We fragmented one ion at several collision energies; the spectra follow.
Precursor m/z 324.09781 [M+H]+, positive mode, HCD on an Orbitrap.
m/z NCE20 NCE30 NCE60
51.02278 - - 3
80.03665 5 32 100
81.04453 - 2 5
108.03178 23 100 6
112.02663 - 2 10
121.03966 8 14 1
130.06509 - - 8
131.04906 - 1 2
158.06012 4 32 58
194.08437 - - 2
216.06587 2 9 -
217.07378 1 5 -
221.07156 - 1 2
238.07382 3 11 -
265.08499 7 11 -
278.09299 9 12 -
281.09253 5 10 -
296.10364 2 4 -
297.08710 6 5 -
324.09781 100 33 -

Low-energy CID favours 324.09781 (C17H14N3O4+), whereas high-energy CID favours 80.03665 (C4H4N2+).
fragments	278.09299 C16H12N3O2+; 158.06012 C10H8NO+; 108.03178 C5H4N2O+; 80.03665 C4H4N2+
formula	C17H13N3O4
smiles	O=C(O)COc1ccc(NC(=O)c2ccnnc2)c2ccccc12
